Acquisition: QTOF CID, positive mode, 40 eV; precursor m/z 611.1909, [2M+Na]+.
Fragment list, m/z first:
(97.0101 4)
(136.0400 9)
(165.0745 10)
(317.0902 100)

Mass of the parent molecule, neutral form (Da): 294.1004
Which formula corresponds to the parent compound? C17H14N2O3
Product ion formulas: 317.0902 C17H14N2NaO3+, 136.0400 C7H6NO2+
What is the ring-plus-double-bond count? 12
Predicted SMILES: c1ccc(C(=O)OC)cc1C(=O)Nc1cccc2[nH]ccc12
